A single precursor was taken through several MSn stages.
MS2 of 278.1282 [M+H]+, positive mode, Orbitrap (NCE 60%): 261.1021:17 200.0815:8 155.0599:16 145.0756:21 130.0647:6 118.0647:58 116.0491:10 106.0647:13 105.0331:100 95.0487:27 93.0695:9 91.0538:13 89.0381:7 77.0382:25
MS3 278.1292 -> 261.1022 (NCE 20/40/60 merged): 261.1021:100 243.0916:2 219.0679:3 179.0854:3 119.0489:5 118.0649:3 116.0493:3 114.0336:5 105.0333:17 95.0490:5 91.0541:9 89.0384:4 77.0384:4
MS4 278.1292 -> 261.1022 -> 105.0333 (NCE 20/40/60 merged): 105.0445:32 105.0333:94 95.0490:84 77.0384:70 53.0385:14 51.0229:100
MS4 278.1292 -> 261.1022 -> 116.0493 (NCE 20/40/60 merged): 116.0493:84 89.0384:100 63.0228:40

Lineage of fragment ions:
C17H16N3O+ -(H3N)-> C17H13N2O+ -(C10H8N2)-> C7H5O+
Identify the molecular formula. C17H15N3O
What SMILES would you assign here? Cc1ccc(-n2cnc(N)c2C(=O)c2ccccc2)cc1
